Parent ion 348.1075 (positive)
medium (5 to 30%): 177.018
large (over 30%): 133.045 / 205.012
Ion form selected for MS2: [M+H]+
What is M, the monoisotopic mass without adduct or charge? 347.0991
Elemental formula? C18H18FNO3S
Looking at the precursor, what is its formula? C18H19FNO3S+
What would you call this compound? 6-[5-(4-fluorophenyl)thiophene-2-carbonyl]-2,9-dioxa-6-azaspiro[4.5]decane
Proposed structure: O=C(c1ccc(-c2ccc(F)cc2)s1)N1CCOCC12CCOC2
Instrument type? Bruker timsTOF Pro 2
Energy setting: 60 eV
Collision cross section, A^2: 180.4
